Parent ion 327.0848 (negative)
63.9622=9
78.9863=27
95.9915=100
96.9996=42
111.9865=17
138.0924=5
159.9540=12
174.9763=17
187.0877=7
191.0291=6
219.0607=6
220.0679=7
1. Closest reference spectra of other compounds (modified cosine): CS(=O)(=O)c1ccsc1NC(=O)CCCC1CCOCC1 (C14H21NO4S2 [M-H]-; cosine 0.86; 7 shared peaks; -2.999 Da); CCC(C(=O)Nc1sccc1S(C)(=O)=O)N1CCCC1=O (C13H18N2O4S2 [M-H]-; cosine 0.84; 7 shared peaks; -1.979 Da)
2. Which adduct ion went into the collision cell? [M-H]-
3. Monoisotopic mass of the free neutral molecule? 328.0915
4. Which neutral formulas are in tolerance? C12H14F2N6OS (+0.9 ppm), C14H20N2O3S2 (+1.7 ppm), C8H21N6O2PS2 (+4.8 ppm), C14H23ClF2S2 (+7.0 ppm), C10H16N8OS2 (+9.8 ppm); 74 CHNOPSFCl formulas within 10 ppm
5. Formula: C14H20N2O3S2
6. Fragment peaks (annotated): 174.9763 C5H5NO2S2-, 159.9540 C4H2NO2S2-, 96.9996 C4H3NS-, 95.9915 C4H2NS-, 78.9863 CH3O2S-
7. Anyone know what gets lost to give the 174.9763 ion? C9H14NO
8. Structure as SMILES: c1cc(S(C)(=O)=O)c(NC(=O)C2CCN(C3CC3)CC2)s1
9. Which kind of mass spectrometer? Bruker timsTOF Pro 2
10. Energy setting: 60 eV
11. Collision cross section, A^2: 178.8
